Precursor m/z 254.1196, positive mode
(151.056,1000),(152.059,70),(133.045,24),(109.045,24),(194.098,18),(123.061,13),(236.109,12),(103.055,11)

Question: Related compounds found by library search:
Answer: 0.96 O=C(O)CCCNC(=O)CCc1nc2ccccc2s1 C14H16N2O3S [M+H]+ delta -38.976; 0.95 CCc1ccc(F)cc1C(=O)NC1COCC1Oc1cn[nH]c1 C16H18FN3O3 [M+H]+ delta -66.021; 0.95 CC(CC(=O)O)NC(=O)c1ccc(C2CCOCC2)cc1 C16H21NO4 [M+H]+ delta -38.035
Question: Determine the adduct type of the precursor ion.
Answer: [M+H]+
Question: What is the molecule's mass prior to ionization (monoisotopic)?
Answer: 253.1114
Question: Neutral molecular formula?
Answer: C13H16FNO3
Question: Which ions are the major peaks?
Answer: 151.056 C9H8FO+
Question: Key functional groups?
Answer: carboxylic acid, amide, benzene ring, aryl fluoride
Question: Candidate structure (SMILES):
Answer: CCc1ccc(F)cc1C(=O)NC(C)CC(=O)O
Question: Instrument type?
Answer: Bruker timsTOF Pro 2
Question: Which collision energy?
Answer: 20 eV
Question: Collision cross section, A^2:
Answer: 155.9
